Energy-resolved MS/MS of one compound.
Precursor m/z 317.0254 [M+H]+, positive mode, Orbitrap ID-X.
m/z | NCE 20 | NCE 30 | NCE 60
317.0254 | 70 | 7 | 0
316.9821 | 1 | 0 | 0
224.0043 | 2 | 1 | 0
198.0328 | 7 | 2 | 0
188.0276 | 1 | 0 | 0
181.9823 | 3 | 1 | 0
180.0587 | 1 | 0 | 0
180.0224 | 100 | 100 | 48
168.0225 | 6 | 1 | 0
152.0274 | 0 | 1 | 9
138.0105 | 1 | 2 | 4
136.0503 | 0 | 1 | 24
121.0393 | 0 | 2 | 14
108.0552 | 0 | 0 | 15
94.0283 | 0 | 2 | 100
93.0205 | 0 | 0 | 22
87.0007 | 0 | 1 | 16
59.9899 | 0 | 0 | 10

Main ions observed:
180.0224 C7H6N3OS+, 136.0503 C6H6N3O+, 108.0552 C5H6N3+
Determine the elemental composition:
C14H9ClN4OS
What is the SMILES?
Clc1ccccc1C1=Nn2c(nnc2-c2ccco2)SC1
Common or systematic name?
6-(2-chlorophenyl)-3-(furan-2-yl)-7H-[1,2,4]triazolo[3,4-b][1,3,4]thiadiazine
